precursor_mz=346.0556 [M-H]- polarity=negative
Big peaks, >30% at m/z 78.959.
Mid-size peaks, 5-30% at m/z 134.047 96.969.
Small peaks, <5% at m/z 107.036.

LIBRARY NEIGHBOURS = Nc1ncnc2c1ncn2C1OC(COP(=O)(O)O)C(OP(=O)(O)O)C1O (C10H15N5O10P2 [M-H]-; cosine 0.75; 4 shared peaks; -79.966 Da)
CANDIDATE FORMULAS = C10H14N5O7P (-0.6 ppm), C9H15F6NO4S (+0.8 ppm), C15H16F3NOS2 (+1.0 ppm), C14H15F2NO5S (-2.9 ppm), C12H9N7O6 (+4.2 ppm); 51 CHNOPSFCl formulas within 5 ppm
FORMULA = C10H14N5O7P
FRAGMENTS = 134.047 C5H4N5-; 96.969 H2O4P-; 78.959 O3P-
NP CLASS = Carbohydrates > Nucleosides
SMILES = Nc1ncnc2c1ncn2C1OC(COP(=O)(O)O)C(O)C1O
NAME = 5'-adenylic acid
REPORTED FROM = Homo sapiens, Caenorhabditis elegans, Phaseolus vulgaris, Arabidopsis thaliana
INSTRUMENT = Orbitrap ID-X
COLLISION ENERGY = NCE 60%
